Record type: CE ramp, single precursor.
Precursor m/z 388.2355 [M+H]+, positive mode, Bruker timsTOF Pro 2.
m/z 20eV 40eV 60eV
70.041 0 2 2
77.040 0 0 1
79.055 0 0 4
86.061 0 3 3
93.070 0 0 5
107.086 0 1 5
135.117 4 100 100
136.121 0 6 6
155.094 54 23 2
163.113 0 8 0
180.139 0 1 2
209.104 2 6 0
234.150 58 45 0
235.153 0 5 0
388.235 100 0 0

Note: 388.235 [C20H30N5O3+] is the top peak at low CE, replaced by 135.117 [C10H15+] once the energy is high.
{"fragments": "234.150 C14H20NO2+, 155.094 C6H11N4O+, 135.117 C10H15+", "formula": "C20H29N5O3", "smiles": "O=C(CCNC(=O)C12CC3CC(CC(C3)C1)C2)N1CCOCC1c1nc[nH]n1", "name": "N-{3-oxo-3-[3-(1H-1,2,4-triazol-3-yl)morpholin-4-yl]propyl}adamantane-1-carboxamide"}
